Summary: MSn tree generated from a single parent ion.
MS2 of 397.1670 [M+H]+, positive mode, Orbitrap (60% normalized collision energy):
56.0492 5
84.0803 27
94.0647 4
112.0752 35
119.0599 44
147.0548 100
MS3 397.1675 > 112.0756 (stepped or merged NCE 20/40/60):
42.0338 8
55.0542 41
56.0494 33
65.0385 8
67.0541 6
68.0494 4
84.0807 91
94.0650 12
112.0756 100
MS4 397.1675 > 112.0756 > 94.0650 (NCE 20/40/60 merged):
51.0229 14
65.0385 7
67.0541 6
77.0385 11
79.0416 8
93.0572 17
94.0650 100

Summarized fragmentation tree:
C21H22FN4O3+ -(C15H12FN3O2)-> C6H10NO+ -(H2O)-> C6H8N+
Q: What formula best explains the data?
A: C21H21FN4O3
Q: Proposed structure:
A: O=C(Nc1cccc(F)c1)C1CCN(C(=O)Cn2c(=O)[nH]c3ccccc32)CC1
